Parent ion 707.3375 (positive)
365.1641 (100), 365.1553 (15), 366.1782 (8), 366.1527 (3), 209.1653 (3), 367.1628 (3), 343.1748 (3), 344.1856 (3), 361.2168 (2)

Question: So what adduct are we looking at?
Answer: [2M+Na]+
Question: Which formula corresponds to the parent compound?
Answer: C20H23FN2O2
Question: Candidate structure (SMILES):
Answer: c1ccc(F)cc1C1(NC(=O)c2cccc(N(C)C)c2)CCOCC1
Question: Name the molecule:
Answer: 3-(dimethylamino)-N-[4-(3-fluorophenyl)oxan-4-yl]benzamide
Question: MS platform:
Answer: Bruker timsTOF Pro 2
Question: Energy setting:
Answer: 40 eV
Question: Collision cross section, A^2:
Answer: 262.9
